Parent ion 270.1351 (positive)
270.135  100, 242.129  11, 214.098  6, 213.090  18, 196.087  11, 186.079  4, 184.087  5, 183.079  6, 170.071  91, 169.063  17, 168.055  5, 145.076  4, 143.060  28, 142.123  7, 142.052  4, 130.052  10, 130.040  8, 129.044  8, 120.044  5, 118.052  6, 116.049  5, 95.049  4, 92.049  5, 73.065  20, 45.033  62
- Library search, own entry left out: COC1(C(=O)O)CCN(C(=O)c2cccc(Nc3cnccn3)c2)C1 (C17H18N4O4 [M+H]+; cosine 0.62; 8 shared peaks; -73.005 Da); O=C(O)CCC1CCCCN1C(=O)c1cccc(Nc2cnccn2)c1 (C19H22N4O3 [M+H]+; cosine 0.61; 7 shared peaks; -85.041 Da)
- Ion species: [M+H]+
- Top-ranked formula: C14H15N5O
- Formula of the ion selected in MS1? C14H16N5O+
- Detected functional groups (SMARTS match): benzene ring
- Structure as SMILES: CCOCCn1cc(-c2cnc3ccccc3n2)nn1
- Instrument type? Orbitrap ID-X
- Which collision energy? NCE 20/30/60 merged
